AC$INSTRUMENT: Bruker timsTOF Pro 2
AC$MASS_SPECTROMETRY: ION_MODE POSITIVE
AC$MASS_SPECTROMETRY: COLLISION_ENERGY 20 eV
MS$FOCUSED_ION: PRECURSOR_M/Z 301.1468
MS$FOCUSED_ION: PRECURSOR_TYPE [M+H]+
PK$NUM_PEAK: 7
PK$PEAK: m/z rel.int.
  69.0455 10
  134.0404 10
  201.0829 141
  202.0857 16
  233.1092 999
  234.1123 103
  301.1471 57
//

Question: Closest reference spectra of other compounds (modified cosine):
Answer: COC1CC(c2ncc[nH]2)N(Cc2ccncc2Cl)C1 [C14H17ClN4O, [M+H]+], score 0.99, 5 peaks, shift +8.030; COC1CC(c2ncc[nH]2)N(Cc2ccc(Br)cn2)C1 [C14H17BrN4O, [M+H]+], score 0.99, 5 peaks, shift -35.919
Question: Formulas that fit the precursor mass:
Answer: C16H17FN4O (+2.9 ppm), C15H22ClFN2O (-3.2 ppm), C10H19F3N4O3 (-4.7 ppm); 32 CHNOPSFCl formulas within 10 ppm
Question: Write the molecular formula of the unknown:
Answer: C16H17FN4O
Question: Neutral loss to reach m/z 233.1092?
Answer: C3H4N2
Question: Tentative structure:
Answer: COC1CC(c2ncc[nH]2)N(Cc2cc(C#N)ccc2F)C1
Question: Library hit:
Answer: 4-fluoro-3-{[(4R)-2-(1H-imidazol-2-yl)-4-methoxypyrrolidin-1-yl]methyl}benzonitrile
